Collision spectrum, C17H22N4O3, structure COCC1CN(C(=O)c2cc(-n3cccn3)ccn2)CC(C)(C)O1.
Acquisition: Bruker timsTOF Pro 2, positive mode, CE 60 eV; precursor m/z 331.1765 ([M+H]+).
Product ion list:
#m/z | abundance | annotation
69.046 | 5.0 | C3H5N2+
75.011 | 2.7 | C5HN+
76.019 | 23.1 | C5H2N+
84.082 | 4.4 | C5H10N+
90.035 | 3.3 | C6H4N+
117.046 | 11.2 | C7H5N2+
144.056 | 100.0 | C8H6N3+
Collision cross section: 177.6
